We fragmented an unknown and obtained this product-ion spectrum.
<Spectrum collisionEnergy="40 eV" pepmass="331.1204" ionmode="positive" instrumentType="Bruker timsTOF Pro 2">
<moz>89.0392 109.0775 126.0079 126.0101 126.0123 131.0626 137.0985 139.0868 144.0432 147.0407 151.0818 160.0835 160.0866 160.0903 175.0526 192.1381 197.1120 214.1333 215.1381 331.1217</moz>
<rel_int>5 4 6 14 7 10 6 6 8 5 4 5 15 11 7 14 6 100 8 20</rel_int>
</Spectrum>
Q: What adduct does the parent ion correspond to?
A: [M+Na]+
Q: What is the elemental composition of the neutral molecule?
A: C14H20N4O2S
Q: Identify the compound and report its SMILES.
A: Cc1cc(C)c(C#N)c(N2CCCC(NS(C)(=O)=O)C2)n1
